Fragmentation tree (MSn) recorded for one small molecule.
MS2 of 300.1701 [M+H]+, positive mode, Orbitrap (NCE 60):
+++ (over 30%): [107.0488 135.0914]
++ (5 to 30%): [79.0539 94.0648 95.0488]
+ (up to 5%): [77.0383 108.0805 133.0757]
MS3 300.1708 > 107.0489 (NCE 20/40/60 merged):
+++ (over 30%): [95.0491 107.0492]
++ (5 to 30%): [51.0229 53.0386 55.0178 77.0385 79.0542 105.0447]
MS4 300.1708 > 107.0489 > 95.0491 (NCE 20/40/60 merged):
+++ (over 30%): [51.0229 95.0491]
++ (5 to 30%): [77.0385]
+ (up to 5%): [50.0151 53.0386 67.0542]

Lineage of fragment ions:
C17H22N3O2+ -(C10H15N3O)-> C7H7O+ -(C)-> C6H7O+
1. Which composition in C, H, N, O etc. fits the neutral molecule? C17H21N3O2
2. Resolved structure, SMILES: CN(Cc1cccc(O)c1)C(=O)C1CCc2cnn(C)c2C1
